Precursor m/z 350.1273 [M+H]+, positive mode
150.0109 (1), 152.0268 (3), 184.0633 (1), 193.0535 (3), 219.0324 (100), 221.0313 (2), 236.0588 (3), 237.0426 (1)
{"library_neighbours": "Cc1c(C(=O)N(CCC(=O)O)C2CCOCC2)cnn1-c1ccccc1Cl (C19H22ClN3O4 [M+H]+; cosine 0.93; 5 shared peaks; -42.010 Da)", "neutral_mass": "349.1193", "formula": "C17H20ClN3O3", "fragments": "236.0588 C11H11ClN3O+, 219.0324 C11H8ClN2O+, 193.0535 C10H10ClN2+", "smiles": "Clc1cccc(-n2ncc(C(=O)NC3(CO)CCOCC3)c2C)c1", "name": "1-(3-chlorophenyl)-N-[4-(hydroxymethyl)oxan-4-yl]-5-methyl-1H-pyrazole-4-carboxamide", "instrument": "Bruker timsTOF Pro 2", "collision_energy": "40 eV", "ccs": "187.6"}
